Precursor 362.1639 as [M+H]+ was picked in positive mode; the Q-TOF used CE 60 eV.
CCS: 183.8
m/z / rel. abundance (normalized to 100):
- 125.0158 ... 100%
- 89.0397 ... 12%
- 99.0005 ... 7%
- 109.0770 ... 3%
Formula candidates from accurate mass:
C19H24ClN3O2 (+2.5 ppm), C17H20F5N3 (-3.1 ppm), C17H23ClF3N3 (+9.3 ppm); 68 CHNOPSFCl formulas within 10 ppm
Composition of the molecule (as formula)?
C19H24ClN3O2
Main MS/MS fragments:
125.0158 C7H6Cl+; 109.0770 C6H9N2+; 89.0397 C7H5+
Connectivity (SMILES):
Cc1nn(Cc2ccccc2Cl)c(C)c1CN(C)C(=O)C1CCCO1
State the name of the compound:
N-({1-[(2-chlorophenyl)methyl]-3,5-dimethyl-1H-pyrazol-4-yl}methyl)-N-methyloxolane-2-carboxamide
